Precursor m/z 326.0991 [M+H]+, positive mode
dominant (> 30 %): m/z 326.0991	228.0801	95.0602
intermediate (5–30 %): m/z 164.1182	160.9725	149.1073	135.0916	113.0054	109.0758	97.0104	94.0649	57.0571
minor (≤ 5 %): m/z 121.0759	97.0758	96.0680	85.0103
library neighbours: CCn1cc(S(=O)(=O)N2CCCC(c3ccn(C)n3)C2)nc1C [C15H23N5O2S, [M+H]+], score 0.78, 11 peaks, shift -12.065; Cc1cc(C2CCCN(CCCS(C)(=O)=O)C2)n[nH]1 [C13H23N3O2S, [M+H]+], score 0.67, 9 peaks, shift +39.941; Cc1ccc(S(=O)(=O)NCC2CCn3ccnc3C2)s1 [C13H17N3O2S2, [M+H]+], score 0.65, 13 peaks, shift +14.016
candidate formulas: C14H19N3O2S2 (-0.1 ppm), C13H21ClFNO3S (+1.1 ppm), C19H13F2NO2 (+1.2 ppm), C10H19ClF3NO5 (+4.4 ppm); 32 CHNOPSFCl formulas within 5 ppm
formula: C14H19N3O2S2
precursor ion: C14H20N3O2S2+
groups: sulfonamide; piperidine; thiophene; pyrazole
smiles: c1cc(S(=O)(=O)N2CCCC(c3ccn(C)n3)C2)sc1C
instrument: Orbitrap ID-X
collision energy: stepped or merged NCE 20/45/60
